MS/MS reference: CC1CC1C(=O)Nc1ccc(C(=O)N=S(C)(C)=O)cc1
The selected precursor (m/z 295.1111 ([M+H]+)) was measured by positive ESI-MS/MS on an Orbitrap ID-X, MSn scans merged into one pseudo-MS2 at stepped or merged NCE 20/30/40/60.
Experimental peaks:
{"msms": [[120.044,100,"C7H6NO+"],[202.086,88,"C12H12NO2+"],[65.039,68,"C5H5+"],[92.049,45,"C6H6N+"],[83.049,25,"C5H7O+"],[295.111,23,"C14H19N2O3S+"],[55.054,19,"C4H7+"],[120.011,12,"C3H6NO2S+"],[110.060,8],[62.990,8,"CH3OS+"],[78.013,6],[121.028,4],[79.021,3]]}
